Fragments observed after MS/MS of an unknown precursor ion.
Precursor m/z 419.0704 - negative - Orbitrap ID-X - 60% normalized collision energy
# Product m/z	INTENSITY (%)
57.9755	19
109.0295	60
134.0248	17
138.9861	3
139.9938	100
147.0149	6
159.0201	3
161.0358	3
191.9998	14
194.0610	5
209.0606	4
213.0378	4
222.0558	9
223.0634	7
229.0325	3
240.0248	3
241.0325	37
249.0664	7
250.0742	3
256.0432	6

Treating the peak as [M-H]- leaves a neutral of 419.0704 + 1.0073 = 420.0777 Da.
Considering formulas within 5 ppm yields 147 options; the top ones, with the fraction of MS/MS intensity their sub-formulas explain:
C12H14F2N8O5S +0.2 ppm, 100%
C22H16N2O5S -0.8 ppm, 100%
C12H20ClF3N6OS2 -0.9 ppm, 100%
C17H17ClN6O3S +1.3 ppm, 100%
Result: C22H16N2O5S (-0.8 ppm, RDBE 16). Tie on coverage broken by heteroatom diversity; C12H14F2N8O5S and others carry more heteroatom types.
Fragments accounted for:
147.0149 C8H5NS-, loss of C14H10NO5
134.0248 C7H4NO2-, loss of C15H11NO3S
109.0295 C6H5O2-, loss of C16H10N2O3S
These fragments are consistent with COH29, C22H16N2O5S (O=C(Nc1nc(-c2ccc(O)c(O)c2)c(-c2ccccc2)s1)c1ccc(O)c(O)c1).
